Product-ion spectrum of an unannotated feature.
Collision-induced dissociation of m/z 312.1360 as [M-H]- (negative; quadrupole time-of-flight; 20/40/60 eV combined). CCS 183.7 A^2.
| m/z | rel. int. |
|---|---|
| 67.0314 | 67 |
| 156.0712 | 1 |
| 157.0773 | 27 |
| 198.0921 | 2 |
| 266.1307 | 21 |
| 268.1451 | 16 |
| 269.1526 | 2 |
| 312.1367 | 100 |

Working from [M-H]-: M = 312.1360 + 1.0073 = 313.1433 Da.
10 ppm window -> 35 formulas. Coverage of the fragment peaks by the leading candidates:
C8H21FN7O3P +1.7 ppm, 98%
C17H19N3O3 +2.0 ppm, 98%
C9H23N5O5S +4.1 ppm, 98%
C11H20N7O2P +5.3 ppm, 98%
C10H16FN9O2 +7.0 ppm, 98%
Coverage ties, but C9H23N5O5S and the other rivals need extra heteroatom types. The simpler C17H19N3O3 is right (+2.0 ppm; RDBE 10).
Fragment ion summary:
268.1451 C16H18N3O-, loss of carbon dioxide (CO2)
266.1307 C16H16N3O-, loss of formic acid (or H2O + CO) (CH2O2)
157.0773 C10H9N2-, loss of C7H9NO3
67.0314 C3H3N2-, loss of C14H15NO3
Identity: 1-{4-[(1H-imidazol-1-yl)methyl]benzoyl}piperidine-2-carboxylic acid, C17H19N3O3, structure O=C(O)C1CCCCN1C(=O)c1ccc(Cn2ccnc2)cc1.
